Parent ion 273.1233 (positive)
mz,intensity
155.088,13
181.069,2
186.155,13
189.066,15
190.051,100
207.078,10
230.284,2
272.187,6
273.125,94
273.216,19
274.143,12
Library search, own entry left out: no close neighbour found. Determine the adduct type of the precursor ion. [M+H-NH3]+. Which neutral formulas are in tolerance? C15H19N3O3 (-0.2 ppm), C13H21F2N3S (+0.5 ppm), C15H22ClF2N (+5.8 ppm); 20 CHNOPSFCl formulas within 10 ppm. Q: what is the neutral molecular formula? C15H19N3O3. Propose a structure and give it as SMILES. NCC(NC(=O)c1ccc(N2CCOC2=O)cc1)C1CC1. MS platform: Bruker timsTOF Pro 2. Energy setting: 20 eV. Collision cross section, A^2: 164.6.
